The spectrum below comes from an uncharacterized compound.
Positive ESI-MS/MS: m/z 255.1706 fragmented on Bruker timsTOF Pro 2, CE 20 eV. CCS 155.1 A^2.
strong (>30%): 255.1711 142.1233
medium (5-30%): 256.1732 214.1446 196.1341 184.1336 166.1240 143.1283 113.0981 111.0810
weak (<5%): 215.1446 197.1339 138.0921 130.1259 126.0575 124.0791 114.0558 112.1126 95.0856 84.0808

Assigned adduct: [M+H]+. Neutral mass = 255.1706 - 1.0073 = 254.1633 Da.
10 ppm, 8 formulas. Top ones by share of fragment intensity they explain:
C13H22N2O3 +1.1 ppm, 87%
C11H24F2N2S +2.0 ppm, 16%
C7H23N6O2P +5.2 ppm, 35%
C13H22N2O3 explains m/z 142.1233 as C8H16NO+, a fragment for which C7H23N6O2P has no subformula.
The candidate C13H22N2O3 wins on explained fragment intensity; error +1.1 ppm, RDBE 4.
How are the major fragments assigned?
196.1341 C11H18NO2+, loss of C2H5NO
184.1336 C10H18NO2+, loss of C3H5NO
166.1240 C10H16NO+, loss of C3H7NO2
142.1233 C8H16NO+, loss of C5H7NO2
138.0921 C8H12NO+, loss of C5H11NO2
113.0981 C7H13O+, loss of C6H10N2O2
111.0810 C7H11O+, loss of C6H12N2O2
Everything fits 1-{3-[2-(3-hydroxypropyl)pyrrolidine-1-carbonyl]azetidin-1-yl}ethan-1-one, C13H22N2O3, SMILES CC(=O)N1CC(C(=O)N2CCCC2CCCO)C1.
